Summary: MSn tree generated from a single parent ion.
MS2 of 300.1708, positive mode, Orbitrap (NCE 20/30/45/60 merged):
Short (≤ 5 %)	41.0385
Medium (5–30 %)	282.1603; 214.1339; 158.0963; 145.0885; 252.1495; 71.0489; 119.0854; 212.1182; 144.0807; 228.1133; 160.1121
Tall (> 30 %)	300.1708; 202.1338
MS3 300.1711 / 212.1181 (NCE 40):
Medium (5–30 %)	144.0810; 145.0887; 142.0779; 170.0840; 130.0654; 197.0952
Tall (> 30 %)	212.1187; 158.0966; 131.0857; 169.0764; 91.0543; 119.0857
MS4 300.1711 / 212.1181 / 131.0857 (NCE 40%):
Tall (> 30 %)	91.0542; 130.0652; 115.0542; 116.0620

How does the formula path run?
C17H22N3O2+, minus C4H8O2 gives C13H14N3+
ADDUCT	[M+H]+
FORMULA	C17H21N3O2
SMILES	Cc1cc(C)c(-c2cc(NC(=O)C3CCOC3)n[nH]2)cc1C
